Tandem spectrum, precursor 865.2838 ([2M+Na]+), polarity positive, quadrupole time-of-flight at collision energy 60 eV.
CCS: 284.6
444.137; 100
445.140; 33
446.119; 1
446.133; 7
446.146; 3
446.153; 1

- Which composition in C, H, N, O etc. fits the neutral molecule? C23H23N3O3S
- What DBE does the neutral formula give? 14
